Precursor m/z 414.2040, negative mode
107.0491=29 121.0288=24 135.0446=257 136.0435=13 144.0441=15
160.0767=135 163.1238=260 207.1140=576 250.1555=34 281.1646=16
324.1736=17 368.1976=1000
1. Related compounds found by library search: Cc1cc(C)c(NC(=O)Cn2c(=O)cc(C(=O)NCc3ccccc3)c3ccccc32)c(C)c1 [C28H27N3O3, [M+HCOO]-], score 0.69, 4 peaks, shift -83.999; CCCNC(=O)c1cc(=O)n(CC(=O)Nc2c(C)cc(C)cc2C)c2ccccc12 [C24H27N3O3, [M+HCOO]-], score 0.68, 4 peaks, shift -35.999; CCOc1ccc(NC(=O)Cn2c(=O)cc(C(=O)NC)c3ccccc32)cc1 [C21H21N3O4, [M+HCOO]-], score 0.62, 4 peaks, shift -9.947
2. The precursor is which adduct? [M+HCOO]-
3. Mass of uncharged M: 369.2052
4. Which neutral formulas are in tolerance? C21H27N3O3 (+1.5 ppm), C13H31N5O5S (+3.3 ppm), C21H30ClF2N (+6.3 ppm), C15H32ClN3O5 (+7.4 ppm), C26H27NO (-9.4 ppm); 45 CHNOPSFCl formulas within 10 ppm
5. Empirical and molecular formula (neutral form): C21H27N3O3
6. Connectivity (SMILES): Cn1cc(C(=O)N2CCOC(c3cccc(O)c3)C2)c(C2CCCCC2)n1
7. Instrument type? Bruker timsTOF Pro 2
8. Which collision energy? 40 eV
9. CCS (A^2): 216.9
